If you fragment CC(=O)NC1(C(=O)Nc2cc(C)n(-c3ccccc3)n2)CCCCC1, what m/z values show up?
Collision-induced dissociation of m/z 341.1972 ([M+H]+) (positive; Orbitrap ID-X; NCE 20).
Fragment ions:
174.1027,100% / 323.1869,39% / 140.1070,21% / 341.1972,7% / 168.1019,5% / 98.0963,4%
